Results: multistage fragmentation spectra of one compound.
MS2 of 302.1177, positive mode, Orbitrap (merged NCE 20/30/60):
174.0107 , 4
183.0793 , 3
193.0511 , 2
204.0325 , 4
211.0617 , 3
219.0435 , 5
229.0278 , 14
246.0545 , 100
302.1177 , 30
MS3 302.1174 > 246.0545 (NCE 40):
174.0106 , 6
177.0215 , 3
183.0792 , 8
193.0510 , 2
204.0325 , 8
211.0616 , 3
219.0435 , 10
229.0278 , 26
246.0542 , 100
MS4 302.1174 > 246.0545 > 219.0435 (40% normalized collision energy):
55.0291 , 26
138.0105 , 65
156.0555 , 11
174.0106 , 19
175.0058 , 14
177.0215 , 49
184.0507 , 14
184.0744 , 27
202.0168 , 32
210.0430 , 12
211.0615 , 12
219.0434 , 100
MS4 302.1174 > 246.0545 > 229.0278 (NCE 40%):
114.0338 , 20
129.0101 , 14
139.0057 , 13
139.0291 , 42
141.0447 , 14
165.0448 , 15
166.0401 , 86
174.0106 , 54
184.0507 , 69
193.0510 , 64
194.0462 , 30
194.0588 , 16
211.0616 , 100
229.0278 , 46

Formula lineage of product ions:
C15H17ClN5+ -(C4H8)-> C11H9ClN5+ -(CHN)-> C10H8ClN4+
C15H17ClN5+ -(C4H8)-> C11H9ClN5+ -(H3N)-> C11H6ClN4+
Adduct	[M+H]+
Formula	C15H16ClN5
Name	PP-2
Smiles	CC(C)(C)n1nc(-c2ccc(Cl)cc2)c2c(N)ncnc21
